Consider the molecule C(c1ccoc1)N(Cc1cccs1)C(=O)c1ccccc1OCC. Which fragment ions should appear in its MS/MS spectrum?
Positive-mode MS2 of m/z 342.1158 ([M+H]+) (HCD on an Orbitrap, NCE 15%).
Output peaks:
342.1172, 15 / 258.1136, 2 /
178.0868, 7 / 177.0373, 15 /
166.0866, 6 / 149.0599, 100 /
133.0656, 2 / 97.0106, 25
